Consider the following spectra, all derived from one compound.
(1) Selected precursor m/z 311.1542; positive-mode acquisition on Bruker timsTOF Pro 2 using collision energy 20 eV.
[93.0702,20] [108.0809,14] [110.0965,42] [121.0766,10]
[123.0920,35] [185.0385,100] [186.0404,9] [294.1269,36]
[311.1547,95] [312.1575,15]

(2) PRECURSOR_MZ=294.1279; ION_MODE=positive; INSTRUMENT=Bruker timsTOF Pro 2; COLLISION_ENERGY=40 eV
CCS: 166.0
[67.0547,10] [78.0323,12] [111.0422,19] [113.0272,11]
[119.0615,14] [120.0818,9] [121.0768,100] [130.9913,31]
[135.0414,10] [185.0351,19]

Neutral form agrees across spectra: 310.1469 from 311.1542 as [M+H]+; 310.1472 from 294.1279 as [M+H-NH3]+.
{"formula": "C14H22N4O2S", "fragments": "from the [M+H-NH3]+ precursor, 130.9913 C3H3N2O2S+; 121.0768 C7H9N2+; 119.0615 C7H7N2+; 78.0323 C5H4N+; 67.0547 C5H7+", "smiles": "NC1CC(NS(=O)(=O)c2cnn(CC3CC3)c2)C12CCC2"}
